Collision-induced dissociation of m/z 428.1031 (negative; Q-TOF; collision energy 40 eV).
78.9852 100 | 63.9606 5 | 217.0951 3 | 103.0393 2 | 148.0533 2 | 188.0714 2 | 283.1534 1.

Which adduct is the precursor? [M+HCOO]-
Possible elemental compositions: C18H17N5O3S (-0.8 ppm), C13H20F3N5OS2 (-3.2 ppm), C16H16F3N5OS (+5.6 ppm), C15H16ClF2N7O (-6.3 ppm), C20H21Cl2F2N (+7.8 ppm); 141 CHNOPSFCl formulas within 10 ppm
What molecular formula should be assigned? C18H17N5O3S
Give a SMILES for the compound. CS(=O)(=O)N1CCc2c(ncn(Cc3cn4ccccc4c3C#N)c2=O)C1
